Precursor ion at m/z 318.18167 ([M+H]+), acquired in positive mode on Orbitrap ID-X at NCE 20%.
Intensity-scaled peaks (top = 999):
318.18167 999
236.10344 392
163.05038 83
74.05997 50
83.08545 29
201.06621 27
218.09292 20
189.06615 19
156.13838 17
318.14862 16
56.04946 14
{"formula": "C17H23N3O3", "smiles": "o1cnnc1-c1ccc(OCC(O)CNC2CCCCC2)cc1"}
